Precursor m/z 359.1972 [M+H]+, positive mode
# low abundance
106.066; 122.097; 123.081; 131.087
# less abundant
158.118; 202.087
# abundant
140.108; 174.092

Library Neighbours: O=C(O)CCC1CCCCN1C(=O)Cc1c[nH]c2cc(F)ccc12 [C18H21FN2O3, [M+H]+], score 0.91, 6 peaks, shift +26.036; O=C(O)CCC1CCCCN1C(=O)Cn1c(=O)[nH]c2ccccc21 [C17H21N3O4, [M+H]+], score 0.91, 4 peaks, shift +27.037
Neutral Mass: 358.1893
Candidate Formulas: C20H32ClFS (+0.5 ppm), C20H26N2O4 (+1.9 ppm), C10H24F2N8O4 (+3.0 ppm); 55 CHNOPSFCl formulas within 10 ppm
Formula: C20H26N2O4
Fragments: 202.087 C12H12NO2+, 174.092 C11H12NO+, 158.118 C8H16NO2+, 140.108 C8H14NO+, 106.066 C7H8N+
Smiles: O=C(O)CCC1CCCCN1C(=O)Cc1ccc(N2CCCC2=O)cc1
Name: 3-(1-{2-[4-(2-oxopyrrolidin-1-yl)phenyl]acetyl}piperidin-2-yl)propanoic acid
Instrument: Bruker timsTOF Pro 2
Collision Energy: 40 eV
Ccs: 185.9
